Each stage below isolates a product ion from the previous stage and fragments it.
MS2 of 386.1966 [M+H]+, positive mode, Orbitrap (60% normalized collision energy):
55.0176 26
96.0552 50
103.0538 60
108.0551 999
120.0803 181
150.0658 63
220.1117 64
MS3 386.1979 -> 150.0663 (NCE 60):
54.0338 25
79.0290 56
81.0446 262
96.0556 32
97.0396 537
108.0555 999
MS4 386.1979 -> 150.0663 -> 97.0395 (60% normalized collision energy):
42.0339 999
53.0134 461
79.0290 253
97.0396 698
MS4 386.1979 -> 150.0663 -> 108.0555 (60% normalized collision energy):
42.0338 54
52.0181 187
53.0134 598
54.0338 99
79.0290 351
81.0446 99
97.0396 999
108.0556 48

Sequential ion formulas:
C23H24N5O+ -(C16H16N2)-> C7H8N3O+ -(C3H3N)-> C4H5N2O+
C23H24N5O+ -(C16H16N2)-> C7H8N3O+ -(C2H2O)-> C5H6N3+
- Candidate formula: C23H23N5O
- Give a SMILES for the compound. c1(C(CNC(=O)CCNc2ncccn2)c2c[nH]c3ccccc23)ccccc1
